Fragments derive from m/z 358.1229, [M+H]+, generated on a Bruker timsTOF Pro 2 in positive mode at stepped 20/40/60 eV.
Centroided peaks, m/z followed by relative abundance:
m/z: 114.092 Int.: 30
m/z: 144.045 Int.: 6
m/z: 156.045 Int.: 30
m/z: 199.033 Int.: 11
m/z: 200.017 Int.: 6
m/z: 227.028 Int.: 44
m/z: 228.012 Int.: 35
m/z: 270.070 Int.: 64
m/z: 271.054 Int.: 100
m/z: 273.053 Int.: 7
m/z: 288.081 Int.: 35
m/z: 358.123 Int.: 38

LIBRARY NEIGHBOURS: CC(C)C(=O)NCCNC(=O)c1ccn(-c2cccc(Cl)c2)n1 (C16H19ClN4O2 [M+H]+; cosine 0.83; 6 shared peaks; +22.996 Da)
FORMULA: C18H19N3O3S
RDBE: 11
GROUPS: amide; benzene ring; furan; thiazole
SMILES: CC(C)C(=O)NCCNC(=O)c1csc(-c2cc3ccccc3o2)n1
NAME: N-(2-{[2-(1-benzofuran-2-yl)-1,3-thiazol-4-yl]formamido}ethyl)-2-methylpropanamide
